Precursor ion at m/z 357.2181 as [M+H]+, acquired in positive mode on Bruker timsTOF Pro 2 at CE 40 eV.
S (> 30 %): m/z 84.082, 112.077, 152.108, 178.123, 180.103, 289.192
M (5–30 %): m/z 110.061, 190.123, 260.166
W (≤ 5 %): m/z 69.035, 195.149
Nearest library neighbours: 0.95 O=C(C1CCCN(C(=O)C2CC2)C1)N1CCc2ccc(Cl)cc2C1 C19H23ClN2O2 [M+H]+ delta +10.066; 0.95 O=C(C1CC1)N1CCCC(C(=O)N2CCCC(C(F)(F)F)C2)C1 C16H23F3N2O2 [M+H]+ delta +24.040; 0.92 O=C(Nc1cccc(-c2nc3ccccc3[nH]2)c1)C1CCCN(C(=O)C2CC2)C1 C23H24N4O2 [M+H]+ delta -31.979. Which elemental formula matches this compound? C21H28N2O3. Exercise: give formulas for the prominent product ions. 289.192 C17H25N2O2+; 260.166 C16H22NO2+; 190.123 C12H16NO+; 180.103 C10H14NO2+; 178.123 C11H16NO+; 152.108 C9H14NO+; 112.077 C6H10NO+; 84.082 C5H10N+. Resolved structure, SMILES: O=C(C1CCCN(C(=O)C2CC2)C1)N1CCC(Oc2ccccc2)CC1. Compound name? 1-cyclopropanecarbonyl-3-(4-phenoxypiperidine-1-carbonyl)piperidine.
